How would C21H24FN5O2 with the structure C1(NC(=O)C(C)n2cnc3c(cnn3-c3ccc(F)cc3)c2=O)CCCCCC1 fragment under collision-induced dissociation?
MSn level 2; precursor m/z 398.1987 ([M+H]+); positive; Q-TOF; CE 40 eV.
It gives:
INTENSE (above 30% of base peak): 257.084 [C13H10FN4O+]. MODERATE (5-30%): 140.144 [C9H18N+] 213.057 [C11H6FN4+] 231.068 [C11H8FN4O+] 285.079 [C14H10FN4O2+]. FAINT (below 5%): 97.101 [C7H13+] 112.112 [C7H14N+].
Ion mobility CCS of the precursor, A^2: 205.5
